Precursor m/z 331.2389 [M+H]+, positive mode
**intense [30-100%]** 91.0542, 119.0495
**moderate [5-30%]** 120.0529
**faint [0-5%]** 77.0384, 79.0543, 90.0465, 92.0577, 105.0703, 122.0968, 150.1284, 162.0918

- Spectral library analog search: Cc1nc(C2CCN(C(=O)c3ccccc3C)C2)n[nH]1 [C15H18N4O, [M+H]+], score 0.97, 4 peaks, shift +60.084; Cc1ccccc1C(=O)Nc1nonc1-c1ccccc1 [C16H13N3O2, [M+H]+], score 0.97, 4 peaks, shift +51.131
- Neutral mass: 330.2307
- Candidate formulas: C17H31FN2O3 (-0.7 ppm), C20H30N2O2 (+2.7 ppm), C25H30 (-9.5 ppm); 13 CHNOPSFCl formulas within 10 ppm
- What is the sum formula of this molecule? C20H30N2O2
- Rings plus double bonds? 7
- Functional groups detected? amide; alcohol; tertiary amine; benzene ring; pyrrolidine
- What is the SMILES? CN(C)C(=O)c1cccc(CN2CCCC2C2CCCCC2O)c1
- Which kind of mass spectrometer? Bruker timsTOF Pro 2
- Which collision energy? 60 eV
- Collision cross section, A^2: 179.1
